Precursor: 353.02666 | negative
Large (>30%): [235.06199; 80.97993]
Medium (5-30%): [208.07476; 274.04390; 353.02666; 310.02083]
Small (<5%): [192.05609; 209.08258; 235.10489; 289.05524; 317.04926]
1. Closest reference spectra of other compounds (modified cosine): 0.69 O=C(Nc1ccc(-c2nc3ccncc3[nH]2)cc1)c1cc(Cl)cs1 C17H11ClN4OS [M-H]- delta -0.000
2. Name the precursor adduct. [M-H]-
3. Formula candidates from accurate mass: C17H11ClN4OS (-0.8 ppm), C17H17Cl2O2P (-1.1 ppm), C18H12ClN2O2P (+4.1 ppm); 78 CHNOPSFCl formulas within 5 ppm
4. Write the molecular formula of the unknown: C17H11ClN4OS
5. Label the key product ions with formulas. 235.06199 C13H7N4O-; 209.08258 C12H9N4-; 208.07476 C12H8N4-; 192.05609 C12H6N3-; 80.97993 C4HS-
6. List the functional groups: amide; benzene ring; pyridine; thiophene; imidazole; aryl chloride
7. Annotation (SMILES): O=C(Nc1ccc(-c2nc3ccncc3[nH]2)cc1)c1csc(Cl)c1
8. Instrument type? Orbitrap ID-X
9. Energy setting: NCE 45%
